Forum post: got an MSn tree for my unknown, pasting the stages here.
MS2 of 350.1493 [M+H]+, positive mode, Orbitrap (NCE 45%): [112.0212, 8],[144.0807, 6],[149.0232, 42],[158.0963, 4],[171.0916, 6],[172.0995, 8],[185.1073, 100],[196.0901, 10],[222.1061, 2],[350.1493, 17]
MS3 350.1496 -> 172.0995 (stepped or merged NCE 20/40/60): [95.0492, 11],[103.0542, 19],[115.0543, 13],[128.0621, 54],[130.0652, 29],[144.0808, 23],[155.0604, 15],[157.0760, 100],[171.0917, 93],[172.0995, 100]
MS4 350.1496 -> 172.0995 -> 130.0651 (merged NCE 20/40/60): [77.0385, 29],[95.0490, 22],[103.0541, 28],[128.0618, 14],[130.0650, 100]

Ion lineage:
C20H20N3O3+ -(C9H8NO3)-> C11H12N2+ -(C2H4N)-> C9H8N+
Question: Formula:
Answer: C20H19N3O3
Question: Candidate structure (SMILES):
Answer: Cn1nccc1-c1ccc(CCNC(=O)c2ccc3c(c2)OCO3)cc1
